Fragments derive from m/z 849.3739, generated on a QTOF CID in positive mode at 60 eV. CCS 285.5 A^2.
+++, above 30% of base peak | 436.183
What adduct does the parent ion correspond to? [2M+Na]+
Empirical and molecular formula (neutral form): C20H26F3N3O3
rdbe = 8
